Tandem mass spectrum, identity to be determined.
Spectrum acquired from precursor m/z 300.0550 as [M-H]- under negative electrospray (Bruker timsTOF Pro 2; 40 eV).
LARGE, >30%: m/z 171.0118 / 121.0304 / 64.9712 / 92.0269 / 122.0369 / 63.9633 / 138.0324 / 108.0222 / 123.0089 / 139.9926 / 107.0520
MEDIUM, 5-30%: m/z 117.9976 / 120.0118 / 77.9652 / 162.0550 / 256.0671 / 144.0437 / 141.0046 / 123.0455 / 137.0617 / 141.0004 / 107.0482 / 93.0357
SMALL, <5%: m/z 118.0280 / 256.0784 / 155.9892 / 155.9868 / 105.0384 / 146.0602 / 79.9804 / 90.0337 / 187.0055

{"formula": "C12H15NO6S", "groups": "carboxylic acid, methoxy, sulfonamide, benzene ring", "smiles": "COc1ccc(S(=O)(=O)N2CC(C(=O)O)C2)c(OC)c1"}
